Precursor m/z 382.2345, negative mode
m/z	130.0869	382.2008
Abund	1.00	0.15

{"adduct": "[M-H]-", "formula": "C19H33N3O5", "class": "Organic acids and derivatives > Carboxylic acids and derivatives > Amino acids, peptides, and analogues", "smiles": "CC(C)CC1NC(=O)C(C)NC(=O)C(CC(C)C)OC(=O)CCCNC1=O", "instrument": "Orbitrap ID-X", "collision_energy": "NCE 20/45/60 merged"}
